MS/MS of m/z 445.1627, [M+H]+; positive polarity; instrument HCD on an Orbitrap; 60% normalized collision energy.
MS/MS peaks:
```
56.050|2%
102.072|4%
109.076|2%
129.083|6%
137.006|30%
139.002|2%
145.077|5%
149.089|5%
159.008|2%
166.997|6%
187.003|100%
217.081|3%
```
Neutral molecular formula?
C21H22F2N6OS
Inferred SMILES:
Cc1ccc(-n2nnnc2CN2CCN(C(=O)c3ccccc3SC(F)F)CC2)cc1
